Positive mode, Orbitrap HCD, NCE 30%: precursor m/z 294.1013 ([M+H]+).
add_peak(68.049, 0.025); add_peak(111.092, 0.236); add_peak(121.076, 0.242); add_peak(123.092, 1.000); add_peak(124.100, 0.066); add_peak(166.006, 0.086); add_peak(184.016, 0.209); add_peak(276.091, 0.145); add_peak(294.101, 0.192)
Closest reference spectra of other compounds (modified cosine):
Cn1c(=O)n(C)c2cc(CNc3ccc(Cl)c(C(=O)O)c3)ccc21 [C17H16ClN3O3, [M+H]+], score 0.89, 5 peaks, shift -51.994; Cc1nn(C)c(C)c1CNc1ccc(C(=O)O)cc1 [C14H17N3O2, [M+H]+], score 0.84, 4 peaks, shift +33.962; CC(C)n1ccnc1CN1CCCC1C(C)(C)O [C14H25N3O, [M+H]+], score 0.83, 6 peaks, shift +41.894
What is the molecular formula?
C14H16ClN3O2
What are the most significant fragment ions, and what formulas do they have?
276.091 C14H15ClN3O+, 184.016 C8H7ClNO2+, 123.092 C7H11N2+, 121.076 C7H9N2+, 111.092 C6H11N2+
Give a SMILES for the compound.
c1(C(=O)O)cc(NCc2cn(C)nc2CC)ccc1Cl
Identify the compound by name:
2-chloro-5-{[(3-ethyl-1-methyl-1H-pyrazol-4-yl)methyl]amino}benzoic acid
